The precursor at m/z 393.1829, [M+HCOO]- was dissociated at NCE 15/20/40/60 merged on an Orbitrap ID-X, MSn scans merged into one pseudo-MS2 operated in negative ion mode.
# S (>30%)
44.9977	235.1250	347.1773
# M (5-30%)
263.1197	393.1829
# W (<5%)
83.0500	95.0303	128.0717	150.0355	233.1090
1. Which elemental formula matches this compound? C19H25FN2O3
2. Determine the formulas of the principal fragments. 347.1773 C19H24FN2O3-; 263.1197 C14H16FN2O2-; 235.1250 C13H16FN2O-; 233.1090 C13H14FN2O-
3. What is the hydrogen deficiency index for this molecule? 8
4. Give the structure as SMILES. O=C(NCc1ccc(F)cc1)C1CCN(C(=O)C2(O)CCCC2)CC1
